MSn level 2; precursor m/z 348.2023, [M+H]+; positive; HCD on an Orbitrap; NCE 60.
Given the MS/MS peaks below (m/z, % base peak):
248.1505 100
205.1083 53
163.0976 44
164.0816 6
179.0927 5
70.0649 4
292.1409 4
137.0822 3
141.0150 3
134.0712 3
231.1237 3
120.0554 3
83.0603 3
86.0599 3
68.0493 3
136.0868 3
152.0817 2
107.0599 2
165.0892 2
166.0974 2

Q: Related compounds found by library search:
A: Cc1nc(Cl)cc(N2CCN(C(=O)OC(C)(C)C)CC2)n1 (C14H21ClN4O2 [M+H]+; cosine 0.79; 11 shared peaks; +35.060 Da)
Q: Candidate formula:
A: C17H25N5O3
Q: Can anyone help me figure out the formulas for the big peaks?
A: 248.1505 C12H18N5O+, 205.1083 C10H13N4O+, 163.0976 C8H11N4+
Q: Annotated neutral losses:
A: C5H8O2 (a Boc group, as isobutene + CO2) to 248.1505
Q: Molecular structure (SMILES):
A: CC(C)(C)OC(=O)N1CCN(c2cncc(N3CCCC3=O)n2)CC1
